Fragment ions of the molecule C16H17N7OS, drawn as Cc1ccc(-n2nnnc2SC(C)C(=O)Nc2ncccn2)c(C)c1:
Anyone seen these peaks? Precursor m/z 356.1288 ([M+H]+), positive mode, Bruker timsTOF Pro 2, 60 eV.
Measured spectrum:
Big peaks (over 30%): 96.0559	79.0293	122.0354
Mid-size peaks (5 to 30%): 120.0559	136.0508	108.0559	95.0481
Small peaks (up to 5%): 122.0716	132.0806	150.0667	113.0168	145.0755
